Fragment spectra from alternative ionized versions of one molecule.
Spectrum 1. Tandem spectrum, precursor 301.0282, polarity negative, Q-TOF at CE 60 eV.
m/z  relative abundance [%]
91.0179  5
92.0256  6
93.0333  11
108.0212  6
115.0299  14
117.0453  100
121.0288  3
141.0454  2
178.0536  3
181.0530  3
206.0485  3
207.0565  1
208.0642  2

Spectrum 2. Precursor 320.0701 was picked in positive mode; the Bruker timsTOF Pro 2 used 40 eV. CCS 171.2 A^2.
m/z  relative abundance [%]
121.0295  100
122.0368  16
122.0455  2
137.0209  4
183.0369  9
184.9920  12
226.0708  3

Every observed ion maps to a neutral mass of 302.0355 from 301.0282 as [M-H]-; 302.0363 from 320.0701 as [M+NH4]+.
formula	C14H10N2O4S
fragments	from the [M+NH4]+ precursor, 184.9920 C7H5O4S+, 121.0295 C7H5O2+
smiles	c1(NS(=O)(=O)c2ccc3c(c2)OCO3)ccccc1C#N
name	N-(2-cyanophenyl)-1,3-dioxaindane-5-sulfonamide
